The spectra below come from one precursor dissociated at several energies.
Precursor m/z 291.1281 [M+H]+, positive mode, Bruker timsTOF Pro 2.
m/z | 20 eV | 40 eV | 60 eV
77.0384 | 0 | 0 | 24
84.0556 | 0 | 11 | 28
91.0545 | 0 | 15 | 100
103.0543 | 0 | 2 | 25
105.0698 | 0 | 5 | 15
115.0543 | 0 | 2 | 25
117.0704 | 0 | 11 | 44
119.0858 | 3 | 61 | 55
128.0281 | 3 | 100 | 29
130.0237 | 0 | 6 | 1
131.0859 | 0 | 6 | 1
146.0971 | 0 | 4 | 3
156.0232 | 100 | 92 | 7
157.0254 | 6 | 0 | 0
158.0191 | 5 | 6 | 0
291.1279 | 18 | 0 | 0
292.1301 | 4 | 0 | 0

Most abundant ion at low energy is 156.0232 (C5H6N3OS+); at high energy it is 91.0545 (C7H7+).
1. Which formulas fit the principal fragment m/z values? 156.0232 C5H6N3OS+, 128.0281 C4H6N3S+, 119.0858 C9H11+, 117.0704 C9H9+, 115.0543 C9H7+, 105.0698 C8H9+, 103.0543 C8H7+, 91.0545 C7H7+
2. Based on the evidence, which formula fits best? C14H18N4OS
3. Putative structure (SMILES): Cc1ccccc1CCNC(=O)CSc1nncn1C
